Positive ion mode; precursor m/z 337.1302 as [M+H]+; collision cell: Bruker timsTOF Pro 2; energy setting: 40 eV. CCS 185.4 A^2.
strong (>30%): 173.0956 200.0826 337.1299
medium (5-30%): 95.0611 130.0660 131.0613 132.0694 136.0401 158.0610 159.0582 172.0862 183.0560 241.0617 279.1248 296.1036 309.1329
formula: C18H16N4O3
smiles: Cc1cc(C)n(-c2ccc(C(=O)Nc3ccc4c(c3)OCO4)cn2)n1
